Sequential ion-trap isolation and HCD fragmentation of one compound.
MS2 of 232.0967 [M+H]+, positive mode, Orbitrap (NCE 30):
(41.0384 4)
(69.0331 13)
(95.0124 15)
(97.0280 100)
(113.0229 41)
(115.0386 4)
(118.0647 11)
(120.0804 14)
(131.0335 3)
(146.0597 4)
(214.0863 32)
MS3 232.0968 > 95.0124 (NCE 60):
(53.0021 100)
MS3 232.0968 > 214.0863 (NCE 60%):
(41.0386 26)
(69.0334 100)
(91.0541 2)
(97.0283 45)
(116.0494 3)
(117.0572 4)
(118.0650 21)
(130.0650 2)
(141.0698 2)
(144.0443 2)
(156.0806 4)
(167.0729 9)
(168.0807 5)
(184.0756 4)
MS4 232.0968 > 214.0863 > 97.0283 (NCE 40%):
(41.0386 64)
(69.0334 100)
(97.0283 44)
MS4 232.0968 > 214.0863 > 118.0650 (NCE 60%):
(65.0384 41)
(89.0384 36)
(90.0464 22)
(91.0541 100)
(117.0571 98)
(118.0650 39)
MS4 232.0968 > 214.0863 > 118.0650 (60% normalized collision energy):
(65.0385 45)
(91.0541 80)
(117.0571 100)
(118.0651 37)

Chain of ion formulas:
C13H14NO3+ -(C8H11NO)-> C5H3O2+
C13H14NO3+ -(H2O)-> C13H12NO2+ -(C8H7N)-> C5H5O2+
C13H14NO3+ -(H2O)-> C13H12NO2+ -(C5H4O2)-> C8H8N+
C13H14NO3+ -(H2O)-> C13H12NO2+ -(C5H4O2)-> C8H8N+
{"formula": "C13H13NO3", "smiles": "O=C(O)C1(C(=O)N2Cc3ccccc3C2)CC1"}
